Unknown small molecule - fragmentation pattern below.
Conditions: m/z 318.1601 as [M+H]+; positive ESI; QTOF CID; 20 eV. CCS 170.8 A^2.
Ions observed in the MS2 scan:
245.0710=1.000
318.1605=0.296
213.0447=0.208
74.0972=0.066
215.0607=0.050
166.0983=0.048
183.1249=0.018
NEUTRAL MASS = 317.1522
PRECURSOR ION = C12H24N5O3S+
FRAGMENTS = 245.0710 C8H13N4O3S+, 215.0607 C7H11N4O2S+, 213.0447 C7H9N4O2S+, 166.0983 C8H12N3O+, 74.0972 C4H12N+
FORMULA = C12H23N5O3S
GROUPS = methoxy, sulfonamide
SMILES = COCc1nc2n(n1)CCCC2NS(=O)(=O)N(C)C(C)C
